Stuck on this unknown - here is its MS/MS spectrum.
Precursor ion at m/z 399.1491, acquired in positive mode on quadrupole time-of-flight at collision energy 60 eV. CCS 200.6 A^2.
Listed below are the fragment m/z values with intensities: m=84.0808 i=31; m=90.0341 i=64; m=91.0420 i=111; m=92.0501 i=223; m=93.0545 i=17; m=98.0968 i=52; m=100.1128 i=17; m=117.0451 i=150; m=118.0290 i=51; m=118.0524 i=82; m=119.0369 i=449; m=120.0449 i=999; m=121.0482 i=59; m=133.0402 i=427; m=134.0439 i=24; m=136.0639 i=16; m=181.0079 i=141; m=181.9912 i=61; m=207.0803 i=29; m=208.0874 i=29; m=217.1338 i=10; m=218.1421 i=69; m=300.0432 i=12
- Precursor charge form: [M+H]+
- Determine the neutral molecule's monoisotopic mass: 398.1413
- Formula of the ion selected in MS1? C20H23N4O3S+
- Fragment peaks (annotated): 218.1421 C13H18N2O+; 181.0079 C7H5N2O2S+; 133.0402 C7H5N2O+; 120.0449 C7H6NO+; 118.0524 C7H6N2+; 117.0451 C7H5N2+; 92.0501 C6H6N+; 91.0420 C6H5N+
- Peak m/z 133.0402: C7H5N2O+
- What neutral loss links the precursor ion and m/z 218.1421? C7H5N2O2S
- Suggest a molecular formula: C20H22N4O3S
- Functional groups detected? amide; aniline nitrogen; sulfonamide; benzene ring; pyridine; piperidine
- Candidate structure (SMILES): c1cc(NS(=O)(=O)c2c[nH]c3ncccc23)ccc1C(=O)N1CCCCC1C
